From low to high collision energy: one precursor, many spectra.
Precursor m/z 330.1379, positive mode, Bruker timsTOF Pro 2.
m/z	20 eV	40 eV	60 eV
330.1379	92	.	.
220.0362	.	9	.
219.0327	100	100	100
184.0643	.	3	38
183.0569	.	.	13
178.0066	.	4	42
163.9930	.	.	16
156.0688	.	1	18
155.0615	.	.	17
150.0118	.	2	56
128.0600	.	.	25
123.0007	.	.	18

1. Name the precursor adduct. [M+H]+
2. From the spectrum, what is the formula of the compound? C18H20ClN3O
3. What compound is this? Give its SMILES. Cn1cc(C(=O)N2CCCC3(CC3)C2)c(-c2ccccc2Cl)n1
